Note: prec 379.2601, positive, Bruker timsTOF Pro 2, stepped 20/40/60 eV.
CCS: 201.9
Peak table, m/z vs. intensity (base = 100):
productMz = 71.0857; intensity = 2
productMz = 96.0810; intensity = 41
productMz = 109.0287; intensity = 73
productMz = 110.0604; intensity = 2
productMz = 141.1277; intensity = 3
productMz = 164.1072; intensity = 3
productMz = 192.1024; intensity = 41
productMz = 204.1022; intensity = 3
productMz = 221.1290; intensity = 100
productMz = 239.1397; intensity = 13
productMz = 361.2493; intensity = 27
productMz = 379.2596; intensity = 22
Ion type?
[M+H]+
Which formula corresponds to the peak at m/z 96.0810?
C6H10N+
m/z 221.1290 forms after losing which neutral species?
C9H18O2
Neutral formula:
C21H34N2O4
Total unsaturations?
6
Best-matching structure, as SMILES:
CCC(CC(=O)N1CCC(O)(CNC(=O)c2occc2C)CC1)C(C)(C)C
